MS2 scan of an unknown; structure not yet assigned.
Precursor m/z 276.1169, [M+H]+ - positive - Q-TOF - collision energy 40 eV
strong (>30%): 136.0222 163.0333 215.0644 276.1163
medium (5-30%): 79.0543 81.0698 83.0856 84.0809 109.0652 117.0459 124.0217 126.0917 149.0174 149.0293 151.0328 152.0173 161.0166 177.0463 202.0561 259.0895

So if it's [M+H]+, the molecule itself is 276.1169 - 1.0073 = 275.1096 Da.
Elemental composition C14H17N3OS (+1.4 ppm, RDBE 8), picked from 25 formulas within 10 ppm.
Can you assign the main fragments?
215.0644 C12H11N2S+, loss of C2H7NO
163.0333 C8H7N2S+, loss of C6H11NO
151.0328 C7H7N2S+, loss of C7H11NO
136.0222 C7H6NS+, loss of C7H12N2O
81.0698 C6H9+, loss of C8H9N3OS
Proposed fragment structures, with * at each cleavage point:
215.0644 *C1CCN(c2snc3ccccc23)CC1
151.0328 *N(*)c1snc2ccccc12
136.0222 *c1snc2ccccc12
ID: NC(=O)CC1CCN(c2snc3ccccc23)CC1  FORMULA: C14H17N3OS
